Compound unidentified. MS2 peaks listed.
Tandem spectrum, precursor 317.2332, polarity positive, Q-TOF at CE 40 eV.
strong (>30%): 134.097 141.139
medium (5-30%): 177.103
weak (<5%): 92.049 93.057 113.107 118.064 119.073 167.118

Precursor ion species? [M+H]+. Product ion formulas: 177.103 C10H13N2O+, 141.139 C8H17N2+, 134.097 C9H12N+. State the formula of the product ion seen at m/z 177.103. C10H13N2O+. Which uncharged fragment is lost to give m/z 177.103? C8H16N2. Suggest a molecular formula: C18H28N4O. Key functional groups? tertiary amine, urea, pyridine, pyrrolidine. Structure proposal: CC(C)C(NC(=O)N1CCC2CCC(C1)N2C)c1ccccn1. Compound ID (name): 9-methyl-N-[2-methyl-1-(pyridin-2-yl)propyl]-3,9-diazabicyclo[4.2.1]nonane-3-carboxamide.
